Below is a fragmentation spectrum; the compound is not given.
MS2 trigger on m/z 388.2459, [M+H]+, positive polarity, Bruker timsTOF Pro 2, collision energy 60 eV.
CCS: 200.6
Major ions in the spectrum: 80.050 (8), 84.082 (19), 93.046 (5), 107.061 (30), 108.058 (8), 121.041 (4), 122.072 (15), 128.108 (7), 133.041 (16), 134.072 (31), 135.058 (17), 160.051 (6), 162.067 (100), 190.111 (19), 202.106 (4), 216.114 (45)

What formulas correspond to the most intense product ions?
190.111 C9H12N5+; 162.067 C8H8N3O+; 107.061 C6H7N2+; 84.082 C5H10N+; 80.050 C5H6N+
Annotate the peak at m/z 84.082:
C5H10N+
Which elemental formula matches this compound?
C19H29N7O2
Unsaturation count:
9
Write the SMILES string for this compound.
Cc1c(C(=O)N2CCCC2CN2CC(C)OC(C)C2)nnn1-c1cnn(C)c1
